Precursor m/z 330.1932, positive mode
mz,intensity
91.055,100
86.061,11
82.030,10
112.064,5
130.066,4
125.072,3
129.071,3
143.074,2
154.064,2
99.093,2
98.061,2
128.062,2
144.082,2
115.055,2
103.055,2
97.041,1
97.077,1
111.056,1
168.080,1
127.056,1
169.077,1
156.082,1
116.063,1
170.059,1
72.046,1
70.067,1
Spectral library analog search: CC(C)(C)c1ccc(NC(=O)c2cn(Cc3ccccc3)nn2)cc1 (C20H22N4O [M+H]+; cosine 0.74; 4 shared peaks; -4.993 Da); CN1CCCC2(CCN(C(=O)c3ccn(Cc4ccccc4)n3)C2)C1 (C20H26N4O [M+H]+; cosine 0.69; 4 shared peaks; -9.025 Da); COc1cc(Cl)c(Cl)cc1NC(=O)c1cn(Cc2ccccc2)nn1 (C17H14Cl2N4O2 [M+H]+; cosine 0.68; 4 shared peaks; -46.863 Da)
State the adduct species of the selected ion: [M+H]+
What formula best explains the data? C17H23N5O2
Fragment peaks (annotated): 130.066 C9H8N+; 91.055 C7H7+; 86.061 C4H8NO+
The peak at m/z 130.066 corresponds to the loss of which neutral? C8H16N4O2
Characteristic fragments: 91.055 = benzyl/tropylium
Any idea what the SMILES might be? CCC(CNC(=O)c1cn(CC(=O)N(C)C)nn1)c1ccccc1
Which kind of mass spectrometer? Bruker timsTOF Pro 2
Collision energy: 60 eV
CCS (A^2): 183.5
